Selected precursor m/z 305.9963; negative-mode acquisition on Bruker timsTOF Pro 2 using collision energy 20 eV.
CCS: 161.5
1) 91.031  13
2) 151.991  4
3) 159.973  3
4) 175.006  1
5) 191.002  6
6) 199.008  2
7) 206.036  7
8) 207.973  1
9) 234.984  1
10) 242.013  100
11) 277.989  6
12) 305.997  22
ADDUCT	[M-H]-
FORMULA	C12H7Cl2N5O
PRECURSOR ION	C12H6Cl2N5O-
FRAGMENTS	151.991 C7H3ClNO-
SMILES	O=C(Nc1cccc(Cl)c1Cl)c1ccc2nnnn2c1
